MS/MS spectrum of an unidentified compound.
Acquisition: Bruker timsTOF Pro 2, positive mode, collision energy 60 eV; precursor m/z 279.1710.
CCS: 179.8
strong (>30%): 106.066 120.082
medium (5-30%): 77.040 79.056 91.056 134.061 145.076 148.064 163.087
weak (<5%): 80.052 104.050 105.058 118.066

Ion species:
[M+H]+
Molecule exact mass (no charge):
278.1630
What's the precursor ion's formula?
C15H23N2O3+
Annotated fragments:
163.087 C9H11N2O+, 120.082 C8H10N+, 106.066 C7H8N+
For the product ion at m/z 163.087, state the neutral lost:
C6H12O2
Can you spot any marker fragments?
77.040 = phenyl
Candidate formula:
C15H22N2O3
Calc. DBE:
6
Present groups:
amide; alcohol; aniline nitrogen; benzene ring
Can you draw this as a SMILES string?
CN(C)c1cccc(C(=O)NCC2(O)CCOCC2)c1
